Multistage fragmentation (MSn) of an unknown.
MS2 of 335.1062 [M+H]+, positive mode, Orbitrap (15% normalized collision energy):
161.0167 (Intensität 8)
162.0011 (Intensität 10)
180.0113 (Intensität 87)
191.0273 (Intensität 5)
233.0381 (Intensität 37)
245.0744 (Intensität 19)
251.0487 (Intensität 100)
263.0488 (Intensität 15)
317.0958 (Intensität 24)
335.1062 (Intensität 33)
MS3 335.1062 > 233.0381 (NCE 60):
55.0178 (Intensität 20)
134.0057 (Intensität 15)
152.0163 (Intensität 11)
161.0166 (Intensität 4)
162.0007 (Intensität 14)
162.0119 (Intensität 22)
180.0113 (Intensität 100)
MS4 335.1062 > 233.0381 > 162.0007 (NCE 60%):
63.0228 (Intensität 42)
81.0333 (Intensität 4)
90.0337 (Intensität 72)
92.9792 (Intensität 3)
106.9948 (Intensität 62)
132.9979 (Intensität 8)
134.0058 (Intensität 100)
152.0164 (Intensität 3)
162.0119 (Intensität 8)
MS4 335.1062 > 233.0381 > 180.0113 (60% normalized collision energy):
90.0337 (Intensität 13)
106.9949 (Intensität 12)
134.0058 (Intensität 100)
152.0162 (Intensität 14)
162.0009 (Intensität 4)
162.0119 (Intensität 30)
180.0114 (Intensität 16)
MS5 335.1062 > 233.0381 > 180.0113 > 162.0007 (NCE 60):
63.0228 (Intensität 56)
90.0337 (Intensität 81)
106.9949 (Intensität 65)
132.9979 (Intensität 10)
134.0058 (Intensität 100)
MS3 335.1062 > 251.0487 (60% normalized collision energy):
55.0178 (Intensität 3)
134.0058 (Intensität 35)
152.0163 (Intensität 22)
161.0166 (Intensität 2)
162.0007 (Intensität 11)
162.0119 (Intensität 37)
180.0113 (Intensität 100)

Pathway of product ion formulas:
C16H19N2O4S+ -(C5H10O2)-> C11H9N2O2S+ -(C3H5NO)-> C8H4NOS+
C16H19N2O4S+ -(C5H10O2)-> C11H9N2O2S+ -(C3H3N)-> C8H6NO2S+ -(H2O)-> C8H4NOS+
C16H19N2O4S+ -(C5H8O)-> C11H11N2O3S+
{"formula": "C16H18N2O4S", "smiles": "O=C(O)CCN(C(=O)c1cccc2scnc12)C1CCOCC1"}
